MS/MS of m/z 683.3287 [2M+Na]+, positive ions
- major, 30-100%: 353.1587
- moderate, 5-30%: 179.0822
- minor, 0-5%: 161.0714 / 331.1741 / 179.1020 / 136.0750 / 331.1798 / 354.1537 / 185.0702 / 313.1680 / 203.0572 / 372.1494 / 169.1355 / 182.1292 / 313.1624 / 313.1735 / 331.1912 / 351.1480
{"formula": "C17H22N4O3", "fragments": "353.1587 C17H22N4NaO3+, 179.0822 C9H11N2O2+, 161.0714 C9H9N2O+", "groups": "amide, methoxy, pyridine, pyrazole", "smiles": "COc1ccc(CCNC(=O)c2n[nH]c3c2CC(C)OC3C)cn1", "name": "rac-(5R,7S)-N-[2-(6-methoxypyridin-3-yl)ethyl]-5,7-dimethyl-1H,4H,5H,7H-pyrano[3,4-c]pyrazole-3-carboxamide", "instrument": "Bruker timsTOF Pro 2", "collision_energy": "60 eV", "ccs": "254.9"}
